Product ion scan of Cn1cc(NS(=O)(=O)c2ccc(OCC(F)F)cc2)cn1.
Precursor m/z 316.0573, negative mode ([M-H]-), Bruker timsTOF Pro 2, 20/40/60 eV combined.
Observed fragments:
strong (>30%): 118.0300 134.0615 316.0575 [C12H12F2N3O3S-]
medium (5-30%): 92.0269 108.0217 157.0473 [C8H7F2O-] 221.0085 [C8H7F2O3S-] 251.0374 [C10H9N3O3S-]
